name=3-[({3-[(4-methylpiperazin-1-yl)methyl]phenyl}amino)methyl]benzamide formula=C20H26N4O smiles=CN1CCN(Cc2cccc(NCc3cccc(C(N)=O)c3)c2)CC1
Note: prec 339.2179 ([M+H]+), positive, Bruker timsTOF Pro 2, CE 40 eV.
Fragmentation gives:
99.0925 <0.069> <C5H11N2+> | 118.0659 <0.040> <C8H8N+>
119.0499 <0.058> <C8H7O+> | 130.0656 <0.058> <C9H8N+>
154.0780 <0.035> | 167.0861 <0.058> <C13H11+>
168.0914 <0.074> | 169.1020 <0.050>
179.0842 <0.100> <C14H11+> | 180.0826 <0.075> <C13H10N+>
181.0891 <0.101> <C13H11N+> | 193.0889 <0.057> <C14H11N+>
194.0973 <0.355> <C14H12N+> | 195.0810 <0.045> <C14H11O+>
196.1130 <0.193> <C14H14N+> | 211.0995 <0.136>
220.0762 <0.050> <C15H10NO+> | 222.0918 <0.828> <C15H12NO+>
237.1029 <0.036> <C15H13N2O+> | 239.1187 <1.000> <C15H15N2O+>
CCS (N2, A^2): 174.6
